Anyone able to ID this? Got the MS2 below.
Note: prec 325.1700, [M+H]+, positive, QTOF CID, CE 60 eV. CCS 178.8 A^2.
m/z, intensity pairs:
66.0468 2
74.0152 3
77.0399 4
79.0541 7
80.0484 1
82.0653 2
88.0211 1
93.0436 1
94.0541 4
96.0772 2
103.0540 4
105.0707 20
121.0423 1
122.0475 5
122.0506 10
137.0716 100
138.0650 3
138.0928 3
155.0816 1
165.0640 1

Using [M+H]+, the arithmetic 325.1700 - 1.0073 gives 324.1627 Da for M.
Taking C15H24N4O2S from the 32 candidates at 10 ppm (+2.2 ppm error, RDBE 6).
Assigned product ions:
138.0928 C8H12NO+, loss of C7H13N3OS
138.0650 C6H8N3O+, loss of C9H17NOS
137.0716 C7H9N2O+, loss of C8H16N2OS
122.0475 C6H6N2O+, loss of C9H19N2OS
94.0541 C5H6N2+, loss of C10H19N2O2S
Likely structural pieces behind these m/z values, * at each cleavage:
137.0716 *C(=O)c1cc(C(C)C)[nH]n1
We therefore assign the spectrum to CC(C)c1cc(C(=O)N2CSCC2C(=O)NC(C)(C)C)n[nH]1, a compound of formula C15H24N4O2S.
